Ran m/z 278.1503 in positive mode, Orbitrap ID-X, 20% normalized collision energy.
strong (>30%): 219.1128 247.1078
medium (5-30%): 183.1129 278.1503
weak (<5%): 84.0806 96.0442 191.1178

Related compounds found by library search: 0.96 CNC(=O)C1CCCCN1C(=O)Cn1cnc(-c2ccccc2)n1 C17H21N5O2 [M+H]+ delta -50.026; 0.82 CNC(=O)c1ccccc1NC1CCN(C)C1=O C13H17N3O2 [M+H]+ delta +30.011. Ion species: [M+H]+. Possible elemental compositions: C14H19N3O3 (+1.4 ppm), C12H21F2N3S (+2.2 ppm), C11H20FN3O4 (-2.7 ppm), C9H20ClN7O (+4.5 ppm), C12H24NO4P (-4.6 ppm). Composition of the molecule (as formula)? C14H19N3O3. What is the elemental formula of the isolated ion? C14H20N3O3+. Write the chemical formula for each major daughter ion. 247.1078 C13H15N2O3+; 219.1128 C12H15N2O2+; 183.1129 C9H15N2O2+. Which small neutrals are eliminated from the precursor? CH5N (methylamine) to 247.1078. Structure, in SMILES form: C1CCC(C(=O)NC)N(C(=O)COc2cccnc2)C1.
